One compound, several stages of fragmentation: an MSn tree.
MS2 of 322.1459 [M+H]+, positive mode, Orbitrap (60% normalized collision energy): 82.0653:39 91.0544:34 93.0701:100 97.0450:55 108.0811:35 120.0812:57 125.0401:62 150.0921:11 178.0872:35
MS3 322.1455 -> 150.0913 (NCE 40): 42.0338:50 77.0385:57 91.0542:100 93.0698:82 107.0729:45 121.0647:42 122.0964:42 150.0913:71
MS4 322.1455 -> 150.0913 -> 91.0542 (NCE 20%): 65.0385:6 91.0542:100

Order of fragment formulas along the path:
C17H21FNO4+ -(C8H9FO3)-> C9H12NO+ -(C2H5NO)-> C7H7+
formula	C17H20FNO4
smiles	COC(=O)C1CC12CCN(C(=O)COc1ccc(F)cc1)CC2
